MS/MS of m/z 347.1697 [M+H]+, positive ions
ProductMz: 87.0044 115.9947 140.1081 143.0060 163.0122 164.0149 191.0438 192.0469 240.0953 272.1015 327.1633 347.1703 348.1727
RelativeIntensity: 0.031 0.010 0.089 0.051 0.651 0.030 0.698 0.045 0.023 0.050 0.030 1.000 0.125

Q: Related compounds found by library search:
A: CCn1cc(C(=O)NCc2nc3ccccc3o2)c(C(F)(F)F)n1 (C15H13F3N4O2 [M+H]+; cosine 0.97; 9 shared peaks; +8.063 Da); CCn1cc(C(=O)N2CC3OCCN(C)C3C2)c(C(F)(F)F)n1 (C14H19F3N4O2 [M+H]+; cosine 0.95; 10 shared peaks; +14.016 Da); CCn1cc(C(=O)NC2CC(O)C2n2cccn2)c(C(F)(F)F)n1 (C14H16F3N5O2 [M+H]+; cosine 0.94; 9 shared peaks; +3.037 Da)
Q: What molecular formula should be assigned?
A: C15H21F3N4O2
Q: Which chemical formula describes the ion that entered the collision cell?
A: C15H22F3N4O2+
Q: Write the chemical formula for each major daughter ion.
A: 272.1015 C12H13F3N3O+; 191.0438 C7H6F3N2O+; 163.0122 C5H2F3N2O+; 140.1081 C8H14NO+
Q: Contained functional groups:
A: amide; tertiary amine; piperidine; morpholine; pyrazole; trifluoromethyl
Q: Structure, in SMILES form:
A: CCn1cc(C(=O)N2CCC3OCCN(C)C3C2)c(C(F)(F)F)n1
Q: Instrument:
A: Bruker timsTOF Pro 2
Q: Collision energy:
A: 20/40/60 eV combined
Q: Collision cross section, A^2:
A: 179.9
